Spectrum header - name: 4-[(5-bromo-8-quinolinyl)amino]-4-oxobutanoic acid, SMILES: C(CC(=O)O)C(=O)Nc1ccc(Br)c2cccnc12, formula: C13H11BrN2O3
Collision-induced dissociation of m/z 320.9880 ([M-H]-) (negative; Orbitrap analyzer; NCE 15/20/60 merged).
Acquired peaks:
55.0184|0.04
78.9183|1.00
99.0082|0.82
220.9716|0.78
320.9875|0.05
